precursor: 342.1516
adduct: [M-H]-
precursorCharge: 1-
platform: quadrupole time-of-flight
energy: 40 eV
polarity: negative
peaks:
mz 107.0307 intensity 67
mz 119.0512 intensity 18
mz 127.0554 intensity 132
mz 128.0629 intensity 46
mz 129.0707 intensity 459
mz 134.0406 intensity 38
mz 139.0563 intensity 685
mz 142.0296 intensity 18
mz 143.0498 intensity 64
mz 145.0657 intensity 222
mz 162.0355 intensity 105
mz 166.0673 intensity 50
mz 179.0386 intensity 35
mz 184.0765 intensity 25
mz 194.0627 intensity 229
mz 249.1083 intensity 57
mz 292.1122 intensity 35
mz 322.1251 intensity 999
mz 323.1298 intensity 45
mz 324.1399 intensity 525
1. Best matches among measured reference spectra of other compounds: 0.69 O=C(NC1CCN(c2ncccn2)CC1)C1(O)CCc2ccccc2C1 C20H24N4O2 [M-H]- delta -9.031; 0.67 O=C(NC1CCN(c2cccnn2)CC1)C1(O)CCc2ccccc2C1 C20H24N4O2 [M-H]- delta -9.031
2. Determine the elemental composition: C20H22FNO3
3. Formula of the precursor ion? C20H21FNO3-
4. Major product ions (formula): 324.1399 C20H19FNO2-, 194.0627 C10H9FNO2-, 145.0657 C10H9O-, 139.0563 C8H8FO-, 129.0707 C10H9-
5. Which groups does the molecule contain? amide, alcohol, methoxy, benzene ring, aryl fluoride
6. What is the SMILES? COCc1cc(CNC(=O)C2(O)CCc3ccccc3C2)ccc1F
